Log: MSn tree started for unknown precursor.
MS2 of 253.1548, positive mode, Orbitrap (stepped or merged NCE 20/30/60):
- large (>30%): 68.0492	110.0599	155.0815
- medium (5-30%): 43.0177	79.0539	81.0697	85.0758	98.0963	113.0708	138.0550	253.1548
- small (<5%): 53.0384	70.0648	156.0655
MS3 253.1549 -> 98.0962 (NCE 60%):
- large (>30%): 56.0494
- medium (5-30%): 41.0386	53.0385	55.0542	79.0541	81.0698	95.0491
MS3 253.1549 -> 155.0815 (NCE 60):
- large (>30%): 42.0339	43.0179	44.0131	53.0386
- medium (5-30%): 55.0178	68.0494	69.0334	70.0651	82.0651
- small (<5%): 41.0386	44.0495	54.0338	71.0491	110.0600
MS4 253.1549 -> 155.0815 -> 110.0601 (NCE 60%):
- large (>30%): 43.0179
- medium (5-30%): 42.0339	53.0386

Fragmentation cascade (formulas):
C13H21N2O3+ -(C7H9NO3)-> C6H12N+
C13H21N2O3+ -(C6H10O)-> C7H11N2O2+ -(CH3NO)-> C6H8NO+
1. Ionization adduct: [M+H]+
2. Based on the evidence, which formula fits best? C13H20N2O3
3. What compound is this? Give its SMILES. Cc1noc(C)c1CC(=O)NC1(CO)CCCC1
